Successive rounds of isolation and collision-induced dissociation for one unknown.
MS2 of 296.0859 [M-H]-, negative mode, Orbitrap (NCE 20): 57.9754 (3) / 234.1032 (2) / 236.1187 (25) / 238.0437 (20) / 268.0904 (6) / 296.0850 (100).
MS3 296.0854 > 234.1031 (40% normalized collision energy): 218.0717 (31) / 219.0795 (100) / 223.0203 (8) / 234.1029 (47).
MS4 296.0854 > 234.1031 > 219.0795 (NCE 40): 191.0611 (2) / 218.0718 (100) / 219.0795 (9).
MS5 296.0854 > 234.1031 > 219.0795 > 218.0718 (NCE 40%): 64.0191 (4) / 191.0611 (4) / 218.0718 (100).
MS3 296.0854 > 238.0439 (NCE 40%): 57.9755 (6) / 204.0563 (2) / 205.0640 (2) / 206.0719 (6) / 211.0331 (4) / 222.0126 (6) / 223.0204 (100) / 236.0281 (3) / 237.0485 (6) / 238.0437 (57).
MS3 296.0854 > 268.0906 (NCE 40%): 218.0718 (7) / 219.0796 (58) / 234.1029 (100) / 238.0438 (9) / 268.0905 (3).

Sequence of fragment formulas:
C16H14N3OS- -(CH2OS)-> C15H12N3- -(CH3)-> C14H9N3- -(H)-> C14H8N3-
C16H14N3OS- -(C3H6O)-> C13H8N3S-
C16H14N3OS- -(CO)-> C15H14N3S-
FORMULA	C16H15N3OS
NAME	Tanaproget
SMILES	Cn1c(C#N)ccc1-c1ccc2c(c1)C(C)(C)OC(=S)N2
